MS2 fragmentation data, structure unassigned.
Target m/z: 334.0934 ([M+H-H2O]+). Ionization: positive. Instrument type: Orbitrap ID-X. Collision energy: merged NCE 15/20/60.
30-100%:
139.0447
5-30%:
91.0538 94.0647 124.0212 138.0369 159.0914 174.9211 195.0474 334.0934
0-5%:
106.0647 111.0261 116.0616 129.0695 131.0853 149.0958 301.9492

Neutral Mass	351.0963
Precursor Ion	C17H20NO2S2+
Diagnostic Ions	91.0538 = benzyl/tropylium
Formula	C17H21NO3S2
Smiles	O=S(=O)(NCC(C)(O)c1cccs1)c1ccc2c(c1)CCCC2
